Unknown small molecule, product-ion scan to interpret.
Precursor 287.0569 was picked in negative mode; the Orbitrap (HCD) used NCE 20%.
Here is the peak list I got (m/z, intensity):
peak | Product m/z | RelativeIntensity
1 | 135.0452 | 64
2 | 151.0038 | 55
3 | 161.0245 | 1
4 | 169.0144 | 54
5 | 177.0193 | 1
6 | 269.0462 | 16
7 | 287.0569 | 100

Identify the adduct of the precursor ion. [M-H]-
Which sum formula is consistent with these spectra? C15H12O6
Predicted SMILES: O=C1CC(c2ccc(O)c(O)c2)Oc2c1ccc(O)c2O
Any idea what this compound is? Isookanin
